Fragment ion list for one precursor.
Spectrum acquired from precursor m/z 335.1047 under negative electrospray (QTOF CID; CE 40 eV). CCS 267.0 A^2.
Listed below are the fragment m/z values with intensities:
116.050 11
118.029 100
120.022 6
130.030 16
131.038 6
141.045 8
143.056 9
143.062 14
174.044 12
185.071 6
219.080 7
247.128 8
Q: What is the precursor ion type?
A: [M-H]-
Q: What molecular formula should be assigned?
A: C19H16N2O4
Q: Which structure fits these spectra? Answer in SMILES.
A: c1ccc2c(CC(=O)N3CCc4ccccc4C3C(=O)O)noc2c1
